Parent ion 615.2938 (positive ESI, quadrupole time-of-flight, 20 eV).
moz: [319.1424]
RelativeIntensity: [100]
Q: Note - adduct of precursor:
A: [2M+Na]+
Q: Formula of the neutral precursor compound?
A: C18H20N2O2
